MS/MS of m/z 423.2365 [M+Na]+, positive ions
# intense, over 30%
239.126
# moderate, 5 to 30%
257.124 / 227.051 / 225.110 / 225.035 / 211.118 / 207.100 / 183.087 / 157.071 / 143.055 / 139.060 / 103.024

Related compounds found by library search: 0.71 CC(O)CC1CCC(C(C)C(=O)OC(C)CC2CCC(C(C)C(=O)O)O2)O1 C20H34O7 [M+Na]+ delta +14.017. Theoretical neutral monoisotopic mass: 400.2461. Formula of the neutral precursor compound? C21H36O7. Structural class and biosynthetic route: Polyketides / Polyethers. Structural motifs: carboxylic acid, ester, alcohol. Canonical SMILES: CCC(O)CC1CCC(C(C)C(=O)OC(C)CC2CCC(C(C)C(=O)O)O2)O1. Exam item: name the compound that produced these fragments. Bonactin. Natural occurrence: Streptomyces griseus. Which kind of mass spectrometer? Orbitrap ID-X. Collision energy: NCE 60.
